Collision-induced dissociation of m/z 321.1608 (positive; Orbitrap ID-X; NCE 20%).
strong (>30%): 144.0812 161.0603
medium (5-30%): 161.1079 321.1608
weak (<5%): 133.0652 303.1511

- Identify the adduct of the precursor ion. [M+H]+
- Molecular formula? C20H20N2O2
- Report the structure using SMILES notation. O=C(CCC(=O)c1ccccc1)NCCc1c[nH]c2ccccc12
- Name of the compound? N-[2-(1H-indol-3-yl)ethyl]-4-oxo-4-phenylbutanamide
